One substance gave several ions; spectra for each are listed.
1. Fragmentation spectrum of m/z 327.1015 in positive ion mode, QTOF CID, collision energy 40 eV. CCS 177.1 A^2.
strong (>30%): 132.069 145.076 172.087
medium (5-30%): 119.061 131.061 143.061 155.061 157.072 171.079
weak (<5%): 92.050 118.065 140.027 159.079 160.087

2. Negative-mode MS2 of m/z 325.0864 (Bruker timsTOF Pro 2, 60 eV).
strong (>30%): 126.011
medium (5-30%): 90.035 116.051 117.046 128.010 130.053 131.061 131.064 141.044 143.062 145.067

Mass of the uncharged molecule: 326.0942 from 327.1015 as [M+H]+, 326.0937 from 325.0864 as [M-H]-.
Give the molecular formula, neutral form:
C17H15ClN4O
Top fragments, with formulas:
from the [M+H]+ precursor, 172.087 C10H10N3+; 155.061 C10H7N2+; 145.076 C9H9N2+; 132.069 C8H8N2+; 131.061 C8H7N2+
Best-matching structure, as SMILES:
O=C(CNc1ccccc1-n1cccn1)Nc1cccc(Cl)c1
